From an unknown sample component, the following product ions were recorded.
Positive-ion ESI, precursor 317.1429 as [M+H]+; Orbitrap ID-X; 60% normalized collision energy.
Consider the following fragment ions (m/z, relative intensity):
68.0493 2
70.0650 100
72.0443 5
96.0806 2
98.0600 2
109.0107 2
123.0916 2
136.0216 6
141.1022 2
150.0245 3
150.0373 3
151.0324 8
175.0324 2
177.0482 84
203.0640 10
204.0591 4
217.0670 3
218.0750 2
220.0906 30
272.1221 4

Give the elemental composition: C16H20N4OS
Proposed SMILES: O=C1NCCCC1N1CCN(c2nsc3ccccc23)CC1
What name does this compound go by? 3-[4-(1,2-benzothiazol-3-yl)piperazin-1-yl]piperidin-2-one
